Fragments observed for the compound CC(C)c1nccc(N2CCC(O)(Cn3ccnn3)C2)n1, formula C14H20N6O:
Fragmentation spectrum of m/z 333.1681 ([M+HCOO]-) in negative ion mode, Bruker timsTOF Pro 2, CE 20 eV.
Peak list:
peaks = [
    (68.0242,20),
    (176.0831,2),
    (204.1144,100),
    (287.1621,30),
    (333.1672,27)
]
